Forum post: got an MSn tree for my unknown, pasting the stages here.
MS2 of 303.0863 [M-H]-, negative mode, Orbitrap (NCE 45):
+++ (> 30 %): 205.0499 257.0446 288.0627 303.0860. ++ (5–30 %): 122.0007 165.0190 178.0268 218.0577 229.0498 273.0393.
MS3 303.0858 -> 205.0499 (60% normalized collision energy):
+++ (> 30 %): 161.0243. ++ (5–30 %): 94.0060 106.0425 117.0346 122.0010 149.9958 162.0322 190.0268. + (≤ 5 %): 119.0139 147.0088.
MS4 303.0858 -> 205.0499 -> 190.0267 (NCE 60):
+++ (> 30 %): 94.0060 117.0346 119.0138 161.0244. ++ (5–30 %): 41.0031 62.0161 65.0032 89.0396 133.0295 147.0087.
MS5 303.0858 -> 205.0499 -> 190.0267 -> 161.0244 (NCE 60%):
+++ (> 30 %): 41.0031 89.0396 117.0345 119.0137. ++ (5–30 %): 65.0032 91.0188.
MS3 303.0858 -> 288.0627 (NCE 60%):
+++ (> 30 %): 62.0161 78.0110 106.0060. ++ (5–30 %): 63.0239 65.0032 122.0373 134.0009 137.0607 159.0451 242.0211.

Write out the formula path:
C16H15O6- -(C5H6O2)-> C11H9O4- -(CH3)-> C10H6O4- -(CHO)-> C9H5O3-
C16H15O6- -(CH3)-> C15H12O6-
MolecularFormula: C16H16O6. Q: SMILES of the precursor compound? COC1=CC(=O)CC(C)C12Oc1cc(OC)cc(O)c1C2=O.
